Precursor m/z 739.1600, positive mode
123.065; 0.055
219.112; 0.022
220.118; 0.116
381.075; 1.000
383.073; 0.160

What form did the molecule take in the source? [2M+Na]+
Proposed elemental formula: C16H20Cl2N2O3
Putative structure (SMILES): CC(Oc1ccc(Cl)cc1Cl)C(=O)NCCC(=O)N1CCCC1
Instrument: Bruker timsTOF Pro 2
Which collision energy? 20/40/60 eV combined
Collision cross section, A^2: 263.8
